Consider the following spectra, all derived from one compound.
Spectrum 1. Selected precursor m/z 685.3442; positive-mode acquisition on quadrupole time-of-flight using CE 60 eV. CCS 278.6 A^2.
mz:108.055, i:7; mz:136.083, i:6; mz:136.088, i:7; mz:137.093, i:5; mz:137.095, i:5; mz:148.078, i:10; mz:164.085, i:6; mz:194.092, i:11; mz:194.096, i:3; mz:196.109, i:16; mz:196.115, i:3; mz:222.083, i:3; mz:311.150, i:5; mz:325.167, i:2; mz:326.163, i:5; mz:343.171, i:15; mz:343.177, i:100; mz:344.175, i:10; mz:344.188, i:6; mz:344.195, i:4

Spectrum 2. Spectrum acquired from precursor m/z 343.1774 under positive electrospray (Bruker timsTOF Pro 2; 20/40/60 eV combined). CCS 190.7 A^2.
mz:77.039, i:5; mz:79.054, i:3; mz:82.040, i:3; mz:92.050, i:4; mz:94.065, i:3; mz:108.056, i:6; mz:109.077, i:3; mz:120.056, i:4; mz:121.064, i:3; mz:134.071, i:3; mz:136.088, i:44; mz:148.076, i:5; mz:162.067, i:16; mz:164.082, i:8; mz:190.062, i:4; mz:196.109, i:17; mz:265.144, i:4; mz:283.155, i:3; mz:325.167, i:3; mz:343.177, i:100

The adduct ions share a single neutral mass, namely 342.1685 from 685.3442 as [2M+H]+; 342.1701 from 343.1774 as [M+H]+.
{"formula": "C18H22N4O3", "fragments": "from the [2M+H]+ precursor, 343.177 C18H23N4O3+, 196.109 C9H14N3O2+, 194.092 C9H12N3O2+, 148.078 C9H10NO+, 108.055 C5H6N3+", "smiles": "O=C(Nc1ccc(C)c(C)c1)c1nnc2n1CCC(C(=O)OC)CC2", "name": "methyl 3-[(3,4-dimethylphenyl)carbamoyl]-5H,6H,7H,8H,9H-[1,2,4]triazolo[4,3-a]azepine-7-carboxylate"}
